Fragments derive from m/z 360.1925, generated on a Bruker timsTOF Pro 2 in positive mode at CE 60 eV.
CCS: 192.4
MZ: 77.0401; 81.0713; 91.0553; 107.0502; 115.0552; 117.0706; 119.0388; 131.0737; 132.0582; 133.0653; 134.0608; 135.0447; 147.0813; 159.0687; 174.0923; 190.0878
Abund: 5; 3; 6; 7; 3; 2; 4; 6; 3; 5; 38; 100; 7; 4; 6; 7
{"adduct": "[M+H]+", "formula": "C19H25N3O4", "smiles": "COc1ccc(-c2nc(CCNC(=O)NC3CCC(O)CC3)co2)cc1"}
